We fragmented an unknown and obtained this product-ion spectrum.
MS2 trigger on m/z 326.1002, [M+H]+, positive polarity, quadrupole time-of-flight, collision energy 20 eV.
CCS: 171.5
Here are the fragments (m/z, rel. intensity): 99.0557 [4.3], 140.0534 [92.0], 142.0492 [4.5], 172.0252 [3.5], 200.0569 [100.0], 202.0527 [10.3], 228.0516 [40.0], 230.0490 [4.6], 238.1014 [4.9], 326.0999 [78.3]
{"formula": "C14H19N3O2S2", "smiles": "Cc1cc(NC(=O)C(C)SCc2csc(C(C)C)n2)on1"}
